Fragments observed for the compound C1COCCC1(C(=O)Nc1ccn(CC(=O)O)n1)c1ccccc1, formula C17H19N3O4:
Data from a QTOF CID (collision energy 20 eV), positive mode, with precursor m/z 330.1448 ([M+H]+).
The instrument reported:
91.0543 33
105.0704 21
117.0704 44
131.0860 46
142.0617 184
143.0862 91
161.0968 999
330.1457 267
